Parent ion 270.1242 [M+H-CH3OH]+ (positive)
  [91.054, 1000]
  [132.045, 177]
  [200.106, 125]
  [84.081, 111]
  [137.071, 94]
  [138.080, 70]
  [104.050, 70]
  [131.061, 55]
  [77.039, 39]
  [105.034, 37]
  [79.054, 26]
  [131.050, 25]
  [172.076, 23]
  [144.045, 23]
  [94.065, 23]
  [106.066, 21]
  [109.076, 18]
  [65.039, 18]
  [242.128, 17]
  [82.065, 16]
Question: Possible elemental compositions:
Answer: C16H19N3O3 (+1.6 ppm), C13H26ClF2NS (-3.7 ppm), C15H24ClNO3 (-4.4 ppm), C13H23N3O3S (-9.5 ppm); 31 CHNOPSFCl formulas within 10 ppm
Question: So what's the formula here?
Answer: C16H19N3O3
Question: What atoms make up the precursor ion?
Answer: C15H16N3O2+
Question: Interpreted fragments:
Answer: 200.106 C13H14NO+, 137.071 C7H9N2O+, 132.045 C8H6NO+, 91.054 C7H7+, 84.081 C5H10N+
Question: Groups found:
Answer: amide, methoxy, benzene ring, piperidine
Question: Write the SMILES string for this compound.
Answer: c1(C(OC)C(=O)N2CCCCC2c2ncon2)ccccc1
Question: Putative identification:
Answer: 2-methoxy-1-[2-(1,2,4-oxadiazol-3-yl)piperidin-1-yl]-2-phenylethan-1-one
Question: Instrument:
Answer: Bruker timsTOF Pro 2
Question: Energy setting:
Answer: 40 eV
Question: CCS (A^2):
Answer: 158.4
